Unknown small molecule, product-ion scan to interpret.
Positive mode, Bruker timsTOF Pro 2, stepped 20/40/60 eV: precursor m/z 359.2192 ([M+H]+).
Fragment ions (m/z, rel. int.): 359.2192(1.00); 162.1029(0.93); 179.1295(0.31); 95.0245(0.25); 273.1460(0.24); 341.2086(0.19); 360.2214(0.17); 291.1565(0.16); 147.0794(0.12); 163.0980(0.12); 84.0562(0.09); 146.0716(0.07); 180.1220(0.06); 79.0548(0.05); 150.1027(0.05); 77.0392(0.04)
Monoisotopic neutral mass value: 358.2117. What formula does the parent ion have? C18H27N6O2+. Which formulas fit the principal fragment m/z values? 341.2086 C18H25N6O+; 273.1460 C13H17N6O+; 179.1295 C9H15N4+; 162.1029 C9H12N3+; 95.0245 C4H3N2O+. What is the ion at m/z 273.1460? C13H17N6O+. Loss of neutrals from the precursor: H2O (water) to 341.2086. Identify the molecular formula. C18H26N6O2. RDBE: 9. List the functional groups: amide, alcohol, pyrazole. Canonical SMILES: Cn1cnnc1C1CC(O)C(CNC(=O)c2ccnn2CC2CCC2)C1.
